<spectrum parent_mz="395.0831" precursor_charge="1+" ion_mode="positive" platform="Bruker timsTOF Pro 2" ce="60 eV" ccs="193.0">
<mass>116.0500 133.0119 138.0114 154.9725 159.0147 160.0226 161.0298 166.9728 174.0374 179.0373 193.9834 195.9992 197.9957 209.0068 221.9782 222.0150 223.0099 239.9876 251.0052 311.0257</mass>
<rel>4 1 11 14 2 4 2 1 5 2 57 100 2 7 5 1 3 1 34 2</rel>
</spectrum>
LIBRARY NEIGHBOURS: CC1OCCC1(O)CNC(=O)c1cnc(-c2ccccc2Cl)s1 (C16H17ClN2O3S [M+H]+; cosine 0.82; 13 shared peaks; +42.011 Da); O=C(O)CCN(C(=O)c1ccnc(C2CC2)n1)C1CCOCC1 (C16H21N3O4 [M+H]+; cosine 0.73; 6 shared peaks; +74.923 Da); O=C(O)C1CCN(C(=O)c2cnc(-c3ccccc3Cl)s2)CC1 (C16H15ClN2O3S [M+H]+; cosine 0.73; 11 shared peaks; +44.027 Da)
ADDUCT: [M+H]+
NEUTRAL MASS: 394.0754
FORMULA: C18H19ClN2O4S
FRAGMENTS: 251.0052 C11H8ClN2OS+, 221.9782 C10H5ClNOS+, 195.9992 C9H7ClNS+, 193.9834 C9H5ClNS+, 160.0226 C9H6NS+, 116.0500 C8H6N+
SMILES: c1cccc(-c2ncc(C(=O)N(CCC(=O)O)C3CCOCC3)s2)c1Cl
